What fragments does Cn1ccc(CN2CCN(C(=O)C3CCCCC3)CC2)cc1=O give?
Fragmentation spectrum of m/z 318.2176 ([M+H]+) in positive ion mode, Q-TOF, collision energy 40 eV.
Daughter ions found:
+++, >30%: 83.0853	208.1443
++, 5-30%: 85.0761	94.0652	110.0593	163.0847
+, <5%: 99.0922	108.0827	124.0749	148.0777	165.1055	191.1178
